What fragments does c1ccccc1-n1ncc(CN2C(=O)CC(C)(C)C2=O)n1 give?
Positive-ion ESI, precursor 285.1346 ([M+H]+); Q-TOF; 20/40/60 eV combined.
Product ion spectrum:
# over 30%
158.072 103.055
# 5 to 30%
285.135 77.039 140.071
# up to 5%
91.042 102.047
Collision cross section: 165.8
